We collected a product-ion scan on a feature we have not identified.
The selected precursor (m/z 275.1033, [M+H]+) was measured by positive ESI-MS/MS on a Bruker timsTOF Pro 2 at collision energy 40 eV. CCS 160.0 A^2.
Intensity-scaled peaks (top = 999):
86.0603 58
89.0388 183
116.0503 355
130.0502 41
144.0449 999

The [M+H]+ assignment implies a neutral mass of 275.1033 - 1.0073 = 274.0960 Da.
Mass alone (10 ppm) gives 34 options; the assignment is C14H14N2O4, error +2.4 ppm, RDBE 9.
The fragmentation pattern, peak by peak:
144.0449 C9H6NO+, loss of C5H9NO3
130.0502 C5H8NO3+, loss of C9H7NO
116.0503 C8H6N+, loss of C6H9NO4
86.0603 C4H8NO+, loss of C10H7NO3
Structure: O=C(O)C1CN(C(=O)c2cc3ccccc3[nH]2)CCO1 (C14H14N2O4).
